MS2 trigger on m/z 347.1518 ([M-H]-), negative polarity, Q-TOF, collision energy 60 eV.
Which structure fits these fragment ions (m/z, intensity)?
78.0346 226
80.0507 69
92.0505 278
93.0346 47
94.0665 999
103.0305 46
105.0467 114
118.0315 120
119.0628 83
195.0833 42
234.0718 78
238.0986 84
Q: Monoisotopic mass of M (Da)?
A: 348.1586
Q: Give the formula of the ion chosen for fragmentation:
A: C20H19N4O2-
Q: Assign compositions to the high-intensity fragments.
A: 238.0986 C14H12N3O-; 119.0628 C7H7N2-; 118.0315 C7H4NO-; 105.0467 C6H5N2-; 94.0665 C6H8N-; 92.0505 C6H6N-; 80.0507 C5H6N-; 78.0346 C5H4N-
Q: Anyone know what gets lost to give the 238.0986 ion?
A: C6H7NO
Q: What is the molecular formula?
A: C20H20N4O2
Q: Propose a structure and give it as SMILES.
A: Cc1ccc(C(=O)Nc2ccccc2C(=O)NCc2cccnc2)n1C
